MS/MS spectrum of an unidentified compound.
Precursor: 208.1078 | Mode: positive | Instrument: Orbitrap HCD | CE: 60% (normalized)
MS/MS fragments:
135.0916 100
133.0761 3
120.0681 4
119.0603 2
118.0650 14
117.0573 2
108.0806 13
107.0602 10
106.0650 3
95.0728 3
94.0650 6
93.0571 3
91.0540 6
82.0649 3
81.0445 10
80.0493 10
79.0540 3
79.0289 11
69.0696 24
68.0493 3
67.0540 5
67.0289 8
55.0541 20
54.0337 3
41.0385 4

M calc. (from [M+H]+): 208.1078 - 1.0073 = 207.1005 Da
Mass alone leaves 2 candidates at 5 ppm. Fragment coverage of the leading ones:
C10H13N3O2 -1.2 ppm, 100%
C5H14ClN7 +2.9 ppm, 23%
Anyone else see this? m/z 120.0681 fits C7H8N2+ from C10H13N3O2 but nothing from C5H14ClN7.
The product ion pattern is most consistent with C10H13N3O2 (mass error -1.2 ppm, RDBE 6).
With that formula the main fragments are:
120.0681 C7H8N2+, loss of C3H6NO2
81.0445 C4H5N2+, loss of C6H9NO2
79.0289 C4H3N2+, loss of C6H11NO2
69.0696 C5H9+, loss of C5H5N3O2
68.0493 C4H6N+, loss of C6H8N2O2
67.0540 C5H7+, loss of C5H7N3O2
55.0541 C4H7+, loss of C6H7N3O2
54.0337 C3H4N+, loss of C7H10N2O2
41.0385 C3H5+, loss of C7H9N3O2
Fragment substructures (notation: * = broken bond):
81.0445 *c1cc(*)ncn1
79.0289 *c1cc(*)ncn1
69.0696 *CCCCC*
67.0540 *CCCCC*
Structure: O=C(O)c1cc(N2CCCCC2)ncn1 (C10H13N3O2).
